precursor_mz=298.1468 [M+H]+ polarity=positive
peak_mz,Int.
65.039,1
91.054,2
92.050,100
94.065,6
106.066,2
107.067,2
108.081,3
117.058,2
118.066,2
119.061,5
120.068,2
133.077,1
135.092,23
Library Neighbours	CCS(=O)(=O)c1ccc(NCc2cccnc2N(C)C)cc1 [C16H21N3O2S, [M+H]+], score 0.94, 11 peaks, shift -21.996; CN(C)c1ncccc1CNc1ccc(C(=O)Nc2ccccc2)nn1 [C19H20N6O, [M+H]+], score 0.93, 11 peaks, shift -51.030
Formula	C16H16FN5
Groups	benzene ring; pyridine; pyrimidine; aryl fluoride
Smiles	CN(C)c1ncccc1CNc1ncnc2c(F)cccc12
Instrument	Bruker timsTOF Pro 2
Collision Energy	60 eV
Ccs	165.5
